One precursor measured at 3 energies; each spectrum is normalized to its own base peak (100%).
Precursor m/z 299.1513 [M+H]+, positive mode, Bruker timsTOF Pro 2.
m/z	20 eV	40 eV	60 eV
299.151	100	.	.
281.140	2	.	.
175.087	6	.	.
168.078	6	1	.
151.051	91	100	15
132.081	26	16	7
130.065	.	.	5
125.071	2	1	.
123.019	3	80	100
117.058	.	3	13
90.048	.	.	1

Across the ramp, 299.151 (C16H19N4O2+) is the base peak at the low end and 123.019 (C5H3N2O2+) at the high end.
Annotate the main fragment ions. 151.051 C7H7N2O2+, 132.081 C9H10N+, 123.019 C5H3N2O2+, 117.058 C8H7N+
Top-ranked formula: C16H18N4O2
Top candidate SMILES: O=C(NC1CCCc2cccnc21)c1cnn2c1OCCC2
